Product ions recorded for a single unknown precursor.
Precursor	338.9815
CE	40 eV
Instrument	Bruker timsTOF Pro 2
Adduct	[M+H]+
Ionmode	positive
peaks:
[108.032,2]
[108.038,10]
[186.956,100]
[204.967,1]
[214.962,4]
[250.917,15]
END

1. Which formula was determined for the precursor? C10H13BrFN2O3S+
2. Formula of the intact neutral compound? C10H12BrFN2O3S
3. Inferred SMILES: Cc1cc(F)c(Br)cc1S(=O)(=O)NC(C)C(N)=O
